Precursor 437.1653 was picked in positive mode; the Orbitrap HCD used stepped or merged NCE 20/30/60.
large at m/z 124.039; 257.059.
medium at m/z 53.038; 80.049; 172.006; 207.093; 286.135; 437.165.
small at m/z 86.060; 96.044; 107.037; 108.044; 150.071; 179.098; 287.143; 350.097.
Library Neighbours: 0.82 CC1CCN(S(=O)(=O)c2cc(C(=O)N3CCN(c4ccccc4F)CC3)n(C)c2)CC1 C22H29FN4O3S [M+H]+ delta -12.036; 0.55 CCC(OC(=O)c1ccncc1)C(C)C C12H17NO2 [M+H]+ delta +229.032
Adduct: [M+H]+
Formula: C20H25FN4O4S
Precursor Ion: C20H26FN4O4S+
Smiles: c1cc(F)ccc1N1CCN(C(=O)c2cc(S(=O)(=O)N3CCOCC3)cn2C)CC1
Name: 4-({5-[4-(4-FLUOROPHENYL)PIPERAZINE-1-CARBONYL]-1-METHYL-1H-PYRROL-3-YL}SULFONYL)MORPHOLINE
